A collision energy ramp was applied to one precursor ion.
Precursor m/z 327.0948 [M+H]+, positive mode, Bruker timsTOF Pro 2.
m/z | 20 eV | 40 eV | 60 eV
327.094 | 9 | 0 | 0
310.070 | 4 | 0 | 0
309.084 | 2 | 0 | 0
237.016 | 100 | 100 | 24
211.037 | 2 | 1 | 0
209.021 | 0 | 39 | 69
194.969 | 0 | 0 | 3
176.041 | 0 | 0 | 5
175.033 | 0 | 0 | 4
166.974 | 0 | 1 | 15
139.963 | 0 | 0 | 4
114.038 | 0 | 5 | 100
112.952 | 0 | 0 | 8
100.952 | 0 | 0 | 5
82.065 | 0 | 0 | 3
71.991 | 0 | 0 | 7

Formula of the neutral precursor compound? C13H18N4O2S2. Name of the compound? N-(3-amino-2-hydroxypropyl)-2-(pyrrolidin-1-yl)thieno[2,3-d][1,3]thiazole-5-carboxamide. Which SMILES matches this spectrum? NCC(O)CNC(=O)c1cc2sc(N3CCCC3)nc2s1.
